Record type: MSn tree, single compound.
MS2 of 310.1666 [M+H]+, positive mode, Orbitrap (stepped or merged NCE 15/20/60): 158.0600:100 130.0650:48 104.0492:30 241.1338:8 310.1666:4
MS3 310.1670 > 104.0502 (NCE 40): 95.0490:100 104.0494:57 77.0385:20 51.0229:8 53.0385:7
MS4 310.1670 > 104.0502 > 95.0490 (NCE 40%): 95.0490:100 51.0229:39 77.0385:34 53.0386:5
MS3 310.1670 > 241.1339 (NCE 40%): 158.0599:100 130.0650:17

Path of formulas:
C17H20N5O+ -(C2H3N3)-> C15H17N2O+
MolecularFormula: C17H19N5O
2D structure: n1cnn(C2CCCN(Cc3cnc(-c4ccccc4)o3)C2)c1
